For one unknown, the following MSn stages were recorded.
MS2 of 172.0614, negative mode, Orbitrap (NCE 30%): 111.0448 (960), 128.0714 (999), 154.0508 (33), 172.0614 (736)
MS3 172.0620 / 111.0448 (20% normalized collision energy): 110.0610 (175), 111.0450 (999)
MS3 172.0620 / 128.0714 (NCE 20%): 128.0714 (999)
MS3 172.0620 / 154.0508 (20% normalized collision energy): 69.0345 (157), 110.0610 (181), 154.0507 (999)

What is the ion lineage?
C7H10NO4-, minus CH3NO2 gives C6H7O2-
C7H10NO4-, minus CO2 gives C6H10NO2-
C7H10NO4-, minus H2O gives C7H8NO3-
ADDUCT: [M-H]-
FORMULA: C7H11NO4
SMILES: NC1(C(=O)O)CCC(C(=O)O)C1
NAME: trans-ACPD
